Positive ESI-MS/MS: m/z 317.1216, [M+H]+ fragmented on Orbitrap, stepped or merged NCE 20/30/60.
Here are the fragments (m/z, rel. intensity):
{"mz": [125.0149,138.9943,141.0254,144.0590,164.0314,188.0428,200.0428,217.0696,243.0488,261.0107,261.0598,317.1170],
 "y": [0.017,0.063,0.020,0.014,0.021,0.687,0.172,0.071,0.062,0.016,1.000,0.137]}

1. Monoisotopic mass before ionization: 316.1147
2. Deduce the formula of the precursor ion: C13H16F3N4O2+
3. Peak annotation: 261.0598 C9H8F3N4O2+, 243.0488 C9H6F3N4O+, 217.0696 C8H8F3N4+, 200.0428 C8H5F3N3+, 188.0428 C7H5F3N3+
4. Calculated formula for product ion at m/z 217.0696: C8H8F3N4+
5. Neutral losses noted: C4H8 (butene) to 261.0598, C5H8O2 (a Boc group, as isobutene + CO2) to 217.0696
6. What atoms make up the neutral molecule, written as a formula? C13H15F3N4O2
7. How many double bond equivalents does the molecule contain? 7
8. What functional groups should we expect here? carbamate; pyridine; trifluoromethyl
9. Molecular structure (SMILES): CC(C)(C)OC(=O)NCc1nnc2cc(C(F)(F)F)ccn12
10. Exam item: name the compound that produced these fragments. tert-butyl n-{[7-(trifluoromethyl)-[1,2,4]triazolo[4,3-a]pyridin-3-yl]methyl}carbamate
